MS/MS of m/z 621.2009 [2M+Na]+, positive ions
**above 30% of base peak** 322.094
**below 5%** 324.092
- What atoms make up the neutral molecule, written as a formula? C11H17N5O3S
- Product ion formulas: 322.094 C11H17N5NaO3S+
- MS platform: Bruker timsTOF Pro 2
- Collision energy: 20 eV
- Collision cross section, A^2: 249.2
